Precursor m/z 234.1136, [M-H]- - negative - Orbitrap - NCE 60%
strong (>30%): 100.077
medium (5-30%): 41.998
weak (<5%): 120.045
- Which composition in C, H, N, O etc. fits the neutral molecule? C13H17NO3
- Peak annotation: 100.077 C5H10NO-; 41.998 CNO-
- SMILES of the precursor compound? c1(C(=O)O)ccc(CNC(=O)C(C)(C)C)cc1
- What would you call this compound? 4-[(2,2-DIMETHYLPROPANAMIDO)METHYL]BENZOIC ACID
